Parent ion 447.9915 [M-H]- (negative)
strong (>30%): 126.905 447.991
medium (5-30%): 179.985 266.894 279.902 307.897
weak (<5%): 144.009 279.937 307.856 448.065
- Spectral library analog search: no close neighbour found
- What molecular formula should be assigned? C15H17ClIN3O3
- MS2 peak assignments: 307.897 C8H4ClINO2-, 279.902 C7H4ClINO-, 266.894 C6H3ClINO-, 179.985 C8H3ClNO2-, 126.905 I-
- Structure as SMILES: C=CC(=O)N1CCN(C(=O)CNc2cc(I)c(Cl)cc2O)CC1
- Exam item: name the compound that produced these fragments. K-Ras(G12C) inhibitor 12
- Instrument: Orbitrap ID-X, MSn scans merged into one pseudo-MS2
- Collision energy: NCE 20/30/40/60 merged
